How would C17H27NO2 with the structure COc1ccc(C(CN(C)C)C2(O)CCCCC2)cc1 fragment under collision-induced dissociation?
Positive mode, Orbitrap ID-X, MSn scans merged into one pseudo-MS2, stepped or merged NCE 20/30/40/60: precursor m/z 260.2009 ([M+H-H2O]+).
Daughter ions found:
| m/z | rel. int. | ion |
|---|---|---|
| 58.0648 | 100 | C3H8N+ |
| 65.0384 | 8 | C5H5+ |
| 78.0462 | 8 | C6H6+ |
| 79.0539 | 4 | C6H7+ |
| 81.0694 | 2 | C6H9+ |
| 91.0540 | 15 | C7H7+ |
| 95.0489 | 2 | C6H7O+ |
| 115.0540 | 3 | C9H7+ |
| 121.0644 | 24 | C8H9O+ |
| 147.0801 | 19 | C10H11O+ |
| 158.0724 | 3 | C11H10O+ |
| 159.0800 | 6 | C11H11O+ |
| 173.0959 | 8 | C12H13O+ |
| 215.1426 | 14 | C15H19O+ |
| 260.2004 | 9 | C17H26NO+ |
